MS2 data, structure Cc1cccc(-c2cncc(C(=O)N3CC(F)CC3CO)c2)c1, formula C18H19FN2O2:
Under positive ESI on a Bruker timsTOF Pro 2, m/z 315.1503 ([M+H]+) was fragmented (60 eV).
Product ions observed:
128.062 <57>, 141.070 <30>, 154.065 <65> "C11H8N+", 167.073 <65>, 168.081 <100> "C12H10N+", 169.088 <70> "C12H11N+", 170.096 <39> "C12H12N+"
